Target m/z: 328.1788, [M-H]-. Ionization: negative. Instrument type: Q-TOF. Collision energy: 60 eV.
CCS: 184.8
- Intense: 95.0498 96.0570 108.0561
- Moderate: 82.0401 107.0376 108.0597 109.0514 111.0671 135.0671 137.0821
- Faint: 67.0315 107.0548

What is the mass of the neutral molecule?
329.1852
Formula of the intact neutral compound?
C17H23N5O2
Which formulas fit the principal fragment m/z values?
137.0821 C6H9N4-, 135.0671 C6H7N4-, 111.0671 C4H7N4-, 109.0514 C4H5N4-, 108.0597 C7H8O-, 108.0561 C5H6N3-, 107.0376 C4H3N4-, 82.0401 C3H4N3-
double_bond_equivalents:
9
Connectivity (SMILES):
Cc1ccc(CCNC(=O)C2Cn3c(C)nnc3CN2)cc1OC
Compound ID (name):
N-[2-(3-methoxy-4-methylphenyl)ethyl]-3-methyl-5H,6H,7H,8H-[1,2,4]triazolo[4,3-a]pyrazine-6-carboxamide
